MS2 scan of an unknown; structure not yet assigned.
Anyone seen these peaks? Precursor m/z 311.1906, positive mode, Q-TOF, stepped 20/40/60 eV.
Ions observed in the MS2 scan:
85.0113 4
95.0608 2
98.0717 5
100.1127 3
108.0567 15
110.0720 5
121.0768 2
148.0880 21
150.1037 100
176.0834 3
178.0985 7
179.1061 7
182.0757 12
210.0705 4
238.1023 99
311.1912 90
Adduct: [M+H]+
Formula: C15H26N4OS
Smiles: CCN(CC)CCSC1CCCN(c2cnn(C)c2)C1=O
Name: 3-{[2-(diethylamino)ethyl]sulfanyl}-1-(1-methyl-1H-pyrazol-4-yl)piperidin-2-one
